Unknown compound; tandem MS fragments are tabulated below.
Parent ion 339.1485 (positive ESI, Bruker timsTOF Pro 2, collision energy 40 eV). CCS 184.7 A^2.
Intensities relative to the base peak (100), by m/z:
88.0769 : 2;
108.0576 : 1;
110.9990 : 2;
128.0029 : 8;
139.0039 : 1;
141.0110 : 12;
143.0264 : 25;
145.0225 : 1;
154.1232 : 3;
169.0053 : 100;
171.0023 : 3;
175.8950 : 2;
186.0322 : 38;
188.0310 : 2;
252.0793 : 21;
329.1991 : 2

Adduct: [M+H]+
Formula: C17H23ClN2O3
Smiles: COc1cc(C(=O)NC2CCCC2N2CCC(O)C2)ccc1Cl
